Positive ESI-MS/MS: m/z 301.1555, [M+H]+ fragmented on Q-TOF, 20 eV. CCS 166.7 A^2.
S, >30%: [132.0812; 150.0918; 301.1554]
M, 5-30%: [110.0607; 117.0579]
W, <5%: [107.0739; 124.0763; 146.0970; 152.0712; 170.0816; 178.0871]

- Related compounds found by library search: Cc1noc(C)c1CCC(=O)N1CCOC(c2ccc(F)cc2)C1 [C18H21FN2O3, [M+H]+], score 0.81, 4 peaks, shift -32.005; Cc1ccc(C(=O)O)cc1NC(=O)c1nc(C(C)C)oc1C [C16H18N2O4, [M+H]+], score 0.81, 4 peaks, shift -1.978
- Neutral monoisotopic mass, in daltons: 300.1474
- Identify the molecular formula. C17H20N2O3
- What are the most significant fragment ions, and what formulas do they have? 152.0712 C8H10NO2+, 150.0918 C9H12NO+, 132.0812 C9H10N+, 117.0579 C8H7N+, 110.0607 C6H8NO+
- functional_groups: amide; benzene ring
- What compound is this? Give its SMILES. Cc1noc(C)c1CCC(=O)N1CCOCc2ccccc21
